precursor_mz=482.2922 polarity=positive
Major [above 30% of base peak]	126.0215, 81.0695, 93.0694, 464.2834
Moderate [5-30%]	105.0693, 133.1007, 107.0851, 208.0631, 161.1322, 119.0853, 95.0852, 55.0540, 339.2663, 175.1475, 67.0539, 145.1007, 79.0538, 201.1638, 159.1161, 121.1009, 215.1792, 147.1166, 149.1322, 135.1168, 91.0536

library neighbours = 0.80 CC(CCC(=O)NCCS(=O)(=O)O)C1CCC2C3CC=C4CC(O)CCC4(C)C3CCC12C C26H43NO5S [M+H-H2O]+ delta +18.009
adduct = [M+H-H2O]+
candidate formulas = C24H42ClF4N3O (+0.5 ppm), C27H38FN5O3 (-0.8 ppm), C26H45NO6S (-2.5 ppm); 50 CHNOPSFCl formulas within 5 ppm
formula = C26H45NO6S
fragments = 464.2834 C26H42NO4S+, 208.0631 C7H14NO4S+, 133.1007 C10H13+, 126.0215 C2H8NO3S+, 107.0851 C8H11+, 105.0693 C8H9+, 93.0694 C7H9+, 81.0695 C6H9+
np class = Terpenoids / Steroids
smiles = CC(CCC(=O)NCCS(=O)(=O)O)C1CCC2C3CCC4CC(O)CCC4(C)C3CC(O)C12C
name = Taurodeoxycholic acid
main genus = Homo
instrument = Orbitrap ID-X
collision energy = NCE 20/30/60 merged
